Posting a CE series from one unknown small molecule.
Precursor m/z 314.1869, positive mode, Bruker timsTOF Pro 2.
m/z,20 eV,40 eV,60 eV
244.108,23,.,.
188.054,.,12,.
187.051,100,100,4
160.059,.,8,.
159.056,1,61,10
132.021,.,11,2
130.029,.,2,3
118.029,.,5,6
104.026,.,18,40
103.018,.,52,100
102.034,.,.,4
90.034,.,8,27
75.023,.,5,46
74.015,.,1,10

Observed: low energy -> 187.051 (C10H7N2O2+) base peak; high energy -> 103.018 (C7H3O+) base peak.
Question: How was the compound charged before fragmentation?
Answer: [M+H]+
Question: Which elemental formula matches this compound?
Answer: C18H23N3O2
Question: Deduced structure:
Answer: Cc1noc(-c2ccc(C(=O)N(C3CC3)C(C)C(C)C)cc2)n1
